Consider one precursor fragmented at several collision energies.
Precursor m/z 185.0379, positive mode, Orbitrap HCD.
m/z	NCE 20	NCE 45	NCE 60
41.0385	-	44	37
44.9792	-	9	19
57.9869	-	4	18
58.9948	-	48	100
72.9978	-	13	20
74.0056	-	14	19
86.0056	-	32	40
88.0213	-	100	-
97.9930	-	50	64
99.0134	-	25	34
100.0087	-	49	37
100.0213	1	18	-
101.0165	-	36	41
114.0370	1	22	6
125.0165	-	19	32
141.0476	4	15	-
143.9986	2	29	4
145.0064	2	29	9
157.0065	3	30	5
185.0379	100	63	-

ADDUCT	[M+H]+
FRAGMENTS	157.0065 C5H5N2O2S+; 145.0064 C4H5N2O2S+; 143.9986 C4H4N2O2S+; 141.0476 C6H9N2S+; 125.0165 C5H5N2S+; 101.0165 C3H5N2S+; 100.0087 C3H4N2S+; 97.9930 C3H2N2S+
FORMULA	C7H8N2O2S
SMILES	O=C(O)c1cnc(NC2CC2)s1
NAME	2-(cyclopropylamino)-1,3-thiazole-5-carboxylic acid
